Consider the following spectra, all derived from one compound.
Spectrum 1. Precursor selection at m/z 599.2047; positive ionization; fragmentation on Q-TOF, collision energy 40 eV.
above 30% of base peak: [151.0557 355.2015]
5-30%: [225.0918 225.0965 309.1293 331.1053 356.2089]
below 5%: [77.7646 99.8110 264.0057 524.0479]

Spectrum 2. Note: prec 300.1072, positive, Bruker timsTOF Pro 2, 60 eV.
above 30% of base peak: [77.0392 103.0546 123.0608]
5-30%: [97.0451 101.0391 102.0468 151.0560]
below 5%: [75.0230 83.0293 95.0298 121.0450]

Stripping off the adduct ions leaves 299.0987 from 599.2047 as [2M+H]+; 299.0999 from 300.1072 as [M+H]+.
1. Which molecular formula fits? C14H18FNO3S
2. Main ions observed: from the [2M+H]+ precursor, 151.0557 C9H8FO+
3. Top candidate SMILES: Cc1cc(F)cc(C)c1C(=O)NCC1CCCS1(=O)=O
4. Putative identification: N-[(1,1-dioxo-1lambda6-thiolan-2-yl)methyl]-4-fluoro-2,6-dimethylbenzamide
